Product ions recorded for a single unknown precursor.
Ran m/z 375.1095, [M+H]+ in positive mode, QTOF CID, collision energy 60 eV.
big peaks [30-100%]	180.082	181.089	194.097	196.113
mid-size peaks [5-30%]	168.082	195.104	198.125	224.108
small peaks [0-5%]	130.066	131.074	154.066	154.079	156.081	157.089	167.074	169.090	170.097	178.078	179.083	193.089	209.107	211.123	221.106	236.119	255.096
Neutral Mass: 374.1013
Precursor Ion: C18H17F2N4OS+
Fragments: 224.108 C15H14NO+; 196.113 C14H14N+
Formula: C18H16F2N4OS
Rdbe: 12
Groups: amide, benzene ring, pyridine
Smiles: n1c2c(c(C(=O)Nc3nnc(C(F)F)s3)c3cc(C)ccc13)CCCC2
